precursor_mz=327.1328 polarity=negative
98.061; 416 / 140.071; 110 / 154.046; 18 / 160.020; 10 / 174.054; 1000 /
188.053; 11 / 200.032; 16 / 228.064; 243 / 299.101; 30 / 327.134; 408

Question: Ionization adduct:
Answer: [M-H]-
Question: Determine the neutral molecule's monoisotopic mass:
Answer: 328.1399
Question: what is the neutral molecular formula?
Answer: C16H19F3N2O2
Question: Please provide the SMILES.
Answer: CCN1CC(C(=O)Nc2ccc(C)c(C(F)(F)F)c2)CCC1=O
Question: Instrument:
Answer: Bruker timsTOF Pro 2
Question: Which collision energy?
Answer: 40 eV
Question: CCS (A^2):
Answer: 179.1
